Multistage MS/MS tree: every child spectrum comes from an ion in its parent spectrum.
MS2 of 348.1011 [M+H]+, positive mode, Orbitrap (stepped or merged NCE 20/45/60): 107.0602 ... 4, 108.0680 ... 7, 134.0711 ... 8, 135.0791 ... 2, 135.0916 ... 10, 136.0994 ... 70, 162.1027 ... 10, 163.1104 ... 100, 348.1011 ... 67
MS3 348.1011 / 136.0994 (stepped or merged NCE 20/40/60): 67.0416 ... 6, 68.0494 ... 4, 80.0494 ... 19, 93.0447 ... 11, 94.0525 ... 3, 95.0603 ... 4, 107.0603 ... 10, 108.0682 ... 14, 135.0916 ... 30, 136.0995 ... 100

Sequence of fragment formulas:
C16H18N3O4S+, minus C8H6NO4S gives C8H12N2+
1. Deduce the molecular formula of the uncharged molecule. C16H17N3O4S
2. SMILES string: C1CCN(c2ccc(NS(=O)(=O)c3cccc4c3OCO4)cn2)C1
